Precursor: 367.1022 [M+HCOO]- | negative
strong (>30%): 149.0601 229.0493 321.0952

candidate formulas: C17H19FO3S (+0.3 ppm), C7H15ClF4N8 (-1.4 ppm), C13H18N6S2 (+1.7 ppm), C16H18O7 (-3.9 ppm), C12H14F4N4O2 (-4.0 ppm); 34 CHNOPSFCl formulas within 5 ppm
formula: C16H18O7
smiles: CC1OC(CCO)CC2(O)C(=O)c3cccc(O)c3C(=O)C12O
instrument: Orbitrap ID-X
collision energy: 30% (normalized)
